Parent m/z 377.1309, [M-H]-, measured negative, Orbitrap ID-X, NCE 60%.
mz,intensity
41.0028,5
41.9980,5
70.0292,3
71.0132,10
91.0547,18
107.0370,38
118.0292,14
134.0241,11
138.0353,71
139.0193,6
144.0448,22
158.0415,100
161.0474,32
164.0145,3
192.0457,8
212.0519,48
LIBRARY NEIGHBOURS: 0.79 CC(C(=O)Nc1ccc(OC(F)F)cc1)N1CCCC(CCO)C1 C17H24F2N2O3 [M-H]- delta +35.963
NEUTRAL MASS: 378.1391
FORMULA: C19H20F2N2O4
DIAGNOSTIC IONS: 41.9980 = cyanate
SMILES: C(C(=O)Nc1ccc(OC(F)F)cc1)C(NCCc1ccccc1)C(=O)O
